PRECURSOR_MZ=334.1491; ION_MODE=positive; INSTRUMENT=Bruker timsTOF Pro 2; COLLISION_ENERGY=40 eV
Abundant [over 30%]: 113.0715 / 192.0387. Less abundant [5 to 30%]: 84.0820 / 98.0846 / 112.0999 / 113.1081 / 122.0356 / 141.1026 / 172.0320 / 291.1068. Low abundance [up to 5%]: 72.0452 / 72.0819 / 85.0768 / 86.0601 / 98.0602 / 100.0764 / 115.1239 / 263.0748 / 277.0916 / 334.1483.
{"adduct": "[M+H]+", "formula": "C13H18F3N5O2", "precursor_ion": "C13H19F3N5O2+", "name": "2-(4-methyl-1,4-diazepan-1-yl)-2-oxo-N-[1-(2,2,2-trifluoroethyl)-1H-pyrazol-3-yl]acetamide", "smiles": "C1CN(C)CCN(C(=O)C(=O)Nc2ccn(CC(F)(F)F)n2)C1"}
